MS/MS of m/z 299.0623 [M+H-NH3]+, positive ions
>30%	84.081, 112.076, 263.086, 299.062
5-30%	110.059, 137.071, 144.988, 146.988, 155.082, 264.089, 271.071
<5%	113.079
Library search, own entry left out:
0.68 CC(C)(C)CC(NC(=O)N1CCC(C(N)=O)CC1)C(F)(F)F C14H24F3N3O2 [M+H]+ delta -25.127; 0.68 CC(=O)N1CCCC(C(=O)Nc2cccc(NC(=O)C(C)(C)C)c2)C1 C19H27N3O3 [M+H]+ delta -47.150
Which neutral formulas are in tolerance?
C13H18ClN3O2S (+2.4 ppm), C8H19Cl2N7S (+5.1 ppm), C15H19Cl2NO2 (+7.3 ppm), C10H13F4N3O4 (-8.4 ppm); 57 CHNOPSFCl formulas within 10 ppm
What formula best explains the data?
C13H18ClN3O2S
Major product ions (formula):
263.086 C13H15N2O2S+, 155.082 C7H11N2O2+, 144.988 C6H6ClS+, 137.071 C7H9N2O+, 112.076 C6H10NO+, 110.059 C6H8NO+, 84.081 C5H10N+
Key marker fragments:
84.081 = tetrahydropyridinium (piperidine type)
Candidate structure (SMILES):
C1CCN(C(N)=O)CC1C(=O)NCCc1ccc(Cl)s1
MS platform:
Bruker timsTOF Pro 2
Which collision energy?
20 eV
CCS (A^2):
160.6
